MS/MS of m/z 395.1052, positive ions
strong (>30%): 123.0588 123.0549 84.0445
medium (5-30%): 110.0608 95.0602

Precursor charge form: [M+H]+. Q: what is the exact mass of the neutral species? 394.0963. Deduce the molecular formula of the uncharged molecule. C18H20Cl2N4O2. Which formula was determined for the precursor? C18H21Cl2N4O2+. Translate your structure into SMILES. Cc1nn(C)cc1C(=O)N1CCCCC1C(=O)Nc1ccc(Cl)cc1Cl. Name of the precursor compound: N-(2,4-dichlorophenyl)-1-(1,3-dimethyl-1H-pyrazole-4-carbonyl)piperidine-2-carboxamide. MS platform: Bruker timsTOF Pro 2. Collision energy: 60 eV. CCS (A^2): 271.6.
